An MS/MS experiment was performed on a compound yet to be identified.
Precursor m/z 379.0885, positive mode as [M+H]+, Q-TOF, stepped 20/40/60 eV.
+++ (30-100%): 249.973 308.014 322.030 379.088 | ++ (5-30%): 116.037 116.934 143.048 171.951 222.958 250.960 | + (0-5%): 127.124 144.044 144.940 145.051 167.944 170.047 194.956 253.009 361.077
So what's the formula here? C15H19BrN6O. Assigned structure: CC1CN(C)CC(C)N1C(=O)c1ccc(-n2cc(Br)cn2)nn1. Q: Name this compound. 3-(4-bromo-1H-pyrazol-1-yl)-6-(2,4,6-trimethylpiperazine-1-carbonyl)pyridazine.
